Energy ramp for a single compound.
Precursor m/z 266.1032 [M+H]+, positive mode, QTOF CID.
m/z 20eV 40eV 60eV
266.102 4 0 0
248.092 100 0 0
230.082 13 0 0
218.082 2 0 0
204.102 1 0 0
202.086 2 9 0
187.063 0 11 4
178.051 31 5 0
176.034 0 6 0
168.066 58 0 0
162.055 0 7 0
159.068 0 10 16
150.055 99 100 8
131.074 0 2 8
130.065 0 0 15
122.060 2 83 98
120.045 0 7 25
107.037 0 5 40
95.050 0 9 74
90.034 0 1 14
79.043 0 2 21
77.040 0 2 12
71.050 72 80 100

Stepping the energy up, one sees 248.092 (C13H14NO4+) lose its lead to 71.050 (C4H7O+).
Which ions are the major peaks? 248.092 C13H14NO4+; 230.082 C13H12NO3+; 187.063 C11H9NO2+; 178.051 C9H8NO3+; 168.066 C8H10NO3+; 159.068 C10H9NO+; 150.055 C8H8NO2+; 130.065 C9H8N+. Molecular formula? C13H15NO5. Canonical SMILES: COc1ccc(NC(=O)C2CCCO2)c(C(=O)O)c1. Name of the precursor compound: 5-methoxy-2-[(2S)-oxolane-2-amido]benzoic acid.
